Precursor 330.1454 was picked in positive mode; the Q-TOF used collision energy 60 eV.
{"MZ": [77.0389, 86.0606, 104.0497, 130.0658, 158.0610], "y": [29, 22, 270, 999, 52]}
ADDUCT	[M+H]+
FORMULA	C17H19N3O4
PRECURSOR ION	C17H20N3O4+
FRAGMENTS	158.0610 C10H8NO+; 130.0658 C9H8N+
DIAGNOSTIC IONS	77.0389 = phenyl
SMILES	Cc1nc(-c2ccccc2)oc1C(=O)N1CCOCC1CC(N)=O
